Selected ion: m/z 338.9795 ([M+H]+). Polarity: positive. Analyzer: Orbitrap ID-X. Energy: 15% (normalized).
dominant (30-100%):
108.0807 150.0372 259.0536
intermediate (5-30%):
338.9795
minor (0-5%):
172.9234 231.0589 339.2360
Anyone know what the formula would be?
C13H11BrN2O2S
Propose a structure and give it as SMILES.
CN(C(=S)NC(=O)c1ccc(Br)o1)c1ccccc1
